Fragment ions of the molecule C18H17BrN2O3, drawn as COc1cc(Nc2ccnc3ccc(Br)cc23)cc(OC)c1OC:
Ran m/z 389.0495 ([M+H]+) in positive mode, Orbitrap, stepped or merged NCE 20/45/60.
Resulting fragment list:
389.049/1.00 [C18H18BrN2O3+]; 328.021/0.48 [C16H13BrN2O+]; 299.018/0.31 [C15H12BrN2+]; 206.968/0.27 [C9H6BrN+]; 359.002/0.22 [C16H12BrN2O3+]; 247.970/0.14; 373.018/0.12 [C17H14BrN2O3+]; 327.013/0.09 [C16H12BrN2O+]; 355.007/0.08 [C17H12BrN2O2+]; 343.008/0.08 [C16H12BrN2O2+]; 132.044/0.07 [C8H6NO+]; 331.007/0.05 [C15H12BrN2O2+]; 329.999/0.05 [C15H11BrN2O2+]; 221.991/0.04; 285.003/0.04; 221.107/0.03
